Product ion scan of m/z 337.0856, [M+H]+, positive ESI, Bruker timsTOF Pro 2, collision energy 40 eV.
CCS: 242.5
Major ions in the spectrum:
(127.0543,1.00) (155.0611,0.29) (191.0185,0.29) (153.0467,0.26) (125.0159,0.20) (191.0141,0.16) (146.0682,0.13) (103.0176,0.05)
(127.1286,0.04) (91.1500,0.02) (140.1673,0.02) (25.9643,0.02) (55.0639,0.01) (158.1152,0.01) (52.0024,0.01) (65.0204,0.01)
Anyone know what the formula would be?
C15H16N2O5S
What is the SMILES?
NC(=O)COC(=O)CCNS(=O)(=O)c1ccc2ccccc2c1
